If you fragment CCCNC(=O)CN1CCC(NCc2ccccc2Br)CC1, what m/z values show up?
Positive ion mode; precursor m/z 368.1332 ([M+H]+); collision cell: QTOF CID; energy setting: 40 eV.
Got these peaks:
238.022 (Intensität 4); 183.150 (Intensität 16); 129.103 (Intensität 18); 124.076 (Intensität 11); 96.081 (Intensität 100); 84.081 (Intensität 7); 72.081 (Intensität 16)
Collision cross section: 178.9
